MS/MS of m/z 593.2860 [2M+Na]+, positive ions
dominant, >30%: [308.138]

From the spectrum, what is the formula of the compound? C16H19N3O2. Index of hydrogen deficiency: 9. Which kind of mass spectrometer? Bruker timsTOF Pro 2. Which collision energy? stepped 20/40/60 eV. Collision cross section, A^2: 268.4.
